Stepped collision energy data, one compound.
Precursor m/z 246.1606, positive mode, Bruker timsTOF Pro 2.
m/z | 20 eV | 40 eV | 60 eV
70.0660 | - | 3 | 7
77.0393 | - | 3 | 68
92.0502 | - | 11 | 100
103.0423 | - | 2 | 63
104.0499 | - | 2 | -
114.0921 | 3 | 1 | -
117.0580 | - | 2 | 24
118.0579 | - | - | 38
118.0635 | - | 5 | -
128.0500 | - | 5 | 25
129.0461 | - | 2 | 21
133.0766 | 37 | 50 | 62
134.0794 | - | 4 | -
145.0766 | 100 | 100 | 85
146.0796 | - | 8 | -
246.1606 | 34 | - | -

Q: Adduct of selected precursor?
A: [M+H]+
Q: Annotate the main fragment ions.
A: 145.0766 C9H9N2+, 133.0766 C8H9N2+, 129.0461 C8H5N2+, 128.0500 C9H6N+, 77.0393 C6H5+
Q: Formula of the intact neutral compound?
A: C14H19N3O
Q: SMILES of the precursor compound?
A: Cn1c(CNC2CCOCC2)nc2ccccc21
